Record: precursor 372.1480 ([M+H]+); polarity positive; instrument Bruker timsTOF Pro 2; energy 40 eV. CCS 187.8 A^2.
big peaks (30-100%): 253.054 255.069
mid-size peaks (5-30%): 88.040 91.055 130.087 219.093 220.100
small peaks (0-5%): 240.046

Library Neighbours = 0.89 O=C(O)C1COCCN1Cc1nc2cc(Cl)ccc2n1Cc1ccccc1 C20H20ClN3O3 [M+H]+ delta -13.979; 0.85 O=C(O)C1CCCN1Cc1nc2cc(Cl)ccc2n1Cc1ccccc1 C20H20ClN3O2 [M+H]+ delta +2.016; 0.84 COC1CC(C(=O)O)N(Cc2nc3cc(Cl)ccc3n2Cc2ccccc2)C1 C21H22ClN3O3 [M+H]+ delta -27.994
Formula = C20H22ClN3O2
Rdbe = 11
Smiles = CC(C)N(CC(=O)O)Cc1nc2cc(Cl)ccc2n1Cc1ccccc1
